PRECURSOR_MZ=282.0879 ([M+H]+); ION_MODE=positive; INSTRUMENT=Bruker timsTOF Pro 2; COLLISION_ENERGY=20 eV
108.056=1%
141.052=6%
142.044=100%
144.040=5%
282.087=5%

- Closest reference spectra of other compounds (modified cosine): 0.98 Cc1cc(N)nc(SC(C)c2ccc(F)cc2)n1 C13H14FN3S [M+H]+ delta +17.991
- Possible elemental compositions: C7H13ClFN7O2 (+1.0 ppm), C9H17Cl2N5O (-1.4 ppm), C15H11N3O3 (+2.1 ppm), C13H13F2N3S (+2.8 ppm), C8H8FN9O2 (+7.6 ppm); 33 CHNOPSFCl formulas within 10 ppm
- Based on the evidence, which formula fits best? C13H13F2N3S
- Main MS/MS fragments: 142.044 C5H8N3S+; 141.052 C8H7F2+
- Structure, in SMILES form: S(c1nc(C)cc(N)n1)C(C)c1c(F)cccc1F
